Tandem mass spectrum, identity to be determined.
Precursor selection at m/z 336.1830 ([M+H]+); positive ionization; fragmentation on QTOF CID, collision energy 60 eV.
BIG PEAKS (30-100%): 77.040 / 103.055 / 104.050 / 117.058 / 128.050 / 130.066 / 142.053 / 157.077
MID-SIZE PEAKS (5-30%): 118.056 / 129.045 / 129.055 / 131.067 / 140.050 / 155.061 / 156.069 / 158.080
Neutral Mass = 335.1746
Fragments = 157.077 C10H9N2+, 130.066 C9H8N+, 128.050 C9H6N+, 117.058 C8H7N+, 77.040 C6H5+
Formula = C19H21N5O
Rdbe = 12
Groups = aniline nitrogen, benzene ring, pyridine, morpholine, pyrazole
Smiles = C(Nc1cccnc1N1CCOCC1)c1cnn(-c2ccccc2)c1
